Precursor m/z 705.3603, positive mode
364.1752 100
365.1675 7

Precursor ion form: [2M+Na]+
Formula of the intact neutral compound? C18H23N5O2
State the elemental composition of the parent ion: C36H46N10NaO4+
MS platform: Bruker timsTOF Pro 2
CE: 40 eV
CCS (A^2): 250.2
